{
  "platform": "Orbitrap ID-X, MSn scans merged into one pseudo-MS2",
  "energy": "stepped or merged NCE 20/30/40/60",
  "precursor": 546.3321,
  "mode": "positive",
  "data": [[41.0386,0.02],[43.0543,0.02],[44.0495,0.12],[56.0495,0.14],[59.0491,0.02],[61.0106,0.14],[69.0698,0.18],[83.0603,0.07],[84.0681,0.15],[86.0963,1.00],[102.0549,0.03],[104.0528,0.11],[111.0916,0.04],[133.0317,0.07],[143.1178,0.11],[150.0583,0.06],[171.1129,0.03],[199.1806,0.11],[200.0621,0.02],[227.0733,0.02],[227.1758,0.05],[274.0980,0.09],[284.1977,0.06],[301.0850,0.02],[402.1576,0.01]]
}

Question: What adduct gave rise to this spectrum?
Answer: [M+H]+
Question: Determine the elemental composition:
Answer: C25H47N5O6S
Question: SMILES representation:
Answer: CCC(C)C(N)C(=O)NC(C(=O)NCC(=O)NC(CC(C)C)C(=O)NC(CCSC)C(=O)O)C(C)CC
